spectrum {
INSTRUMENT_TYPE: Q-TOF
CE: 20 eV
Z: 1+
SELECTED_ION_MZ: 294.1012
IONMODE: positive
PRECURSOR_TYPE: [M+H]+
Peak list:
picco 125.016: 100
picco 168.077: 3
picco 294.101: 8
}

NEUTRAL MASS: 293.0931
FORMULA: C14H16ClN3O2
FRAGMENTS: 168.077 C7H10N3O2+; 125.016 C7H6Cl+
DIAGNOSTIC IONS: 125.016 = chlorobenzyl
SMILES: C12CNC(=O)C(=O)N1CCN(Cc1ccc(Cl)cc1)C2
